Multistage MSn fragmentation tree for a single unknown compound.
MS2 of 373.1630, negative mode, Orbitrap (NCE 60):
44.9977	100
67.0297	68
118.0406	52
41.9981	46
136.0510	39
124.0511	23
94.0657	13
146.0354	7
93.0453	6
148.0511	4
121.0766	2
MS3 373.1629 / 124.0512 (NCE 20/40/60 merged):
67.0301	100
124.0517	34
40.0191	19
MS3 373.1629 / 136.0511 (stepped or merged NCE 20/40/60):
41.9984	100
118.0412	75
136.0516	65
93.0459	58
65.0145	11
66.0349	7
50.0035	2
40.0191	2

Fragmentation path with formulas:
C17H21N6O4-, minus C12H15N3O3 gives C5H6N3O-
C17H21N6O4-, minus C11H15N3O3 gives C6H6N3O-
1. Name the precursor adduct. [M+HCOO]-
2. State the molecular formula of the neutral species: C16H20N6O2
3. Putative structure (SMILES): CNC(=O)c1ccn(C2CCCN(c3ccncc3C(N)=O)C2)n1
